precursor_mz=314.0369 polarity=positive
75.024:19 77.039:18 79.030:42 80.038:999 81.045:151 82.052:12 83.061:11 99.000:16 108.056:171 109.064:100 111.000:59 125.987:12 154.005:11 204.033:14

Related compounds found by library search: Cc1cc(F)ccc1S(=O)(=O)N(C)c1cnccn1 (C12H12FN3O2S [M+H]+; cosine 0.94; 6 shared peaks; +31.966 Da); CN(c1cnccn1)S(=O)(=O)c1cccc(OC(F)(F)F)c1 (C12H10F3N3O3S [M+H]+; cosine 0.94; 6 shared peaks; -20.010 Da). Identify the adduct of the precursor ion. [M+H]+. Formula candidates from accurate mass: C12H12ClN3O3S (+2.7 ppm), C13H5ClFN7 (+5.5 ppm), C16H12NO2PS (-9.6 ppm); 77 CHNOPSFCl formulas within 10 ppm. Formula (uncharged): C12H12ClN3O3S. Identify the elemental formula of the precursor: C12H13ClN3O3S+. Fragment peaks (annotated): 111.000 C6H4Cl+; 109.064 C7H9O+; 108.056 C5H6N3+; 80.038 C4H4N2+; 79.030 C4H3N2+. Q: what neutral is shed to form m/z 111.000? C6H9N3O3S. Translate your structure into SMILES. COc1ccc(Cl)cc1S(=O)(=O)N(C)c1cnccn1. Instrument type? Bruker timsTOF Pro 2. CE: 60 eV. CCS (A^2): 167.3.
